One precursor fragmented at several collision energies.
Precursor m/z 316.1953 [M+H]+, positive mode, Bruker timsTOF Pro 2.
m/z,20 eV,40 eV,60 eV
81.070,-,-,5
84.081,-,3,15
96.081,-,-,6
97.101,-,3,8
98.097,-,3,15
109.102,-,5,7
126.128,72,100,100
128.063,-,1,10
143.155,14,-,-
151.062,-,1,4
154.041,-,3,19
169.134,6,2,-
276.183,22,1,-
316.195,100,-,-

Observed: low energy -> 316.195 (C14H24F2N5O+) base peak; high energy -> 126.128 (C8H16N+) base peak.
Question: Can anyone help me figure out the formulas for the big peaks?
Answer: 276.183 C14H22N5O+; 154.041 C6H5FN3O+; 143.155 C8H19N2+; 126.128 C8H16N+; 98.097 C6H12N+; 84.081 C5H10N+
Question: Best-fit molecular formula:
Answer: C14H23F2N5O
Question: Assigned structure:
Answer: C(=O)(Nc1cnn(C)c1C(F)F)NC1CCNCC(C)(C)C1
Question: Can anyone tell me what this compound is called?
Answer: 3-[5-(difluoromethyl)-1-methyl-1H-pyrazol-4-yl]-1-(6,6-dimethylazepan-4-yl)urea
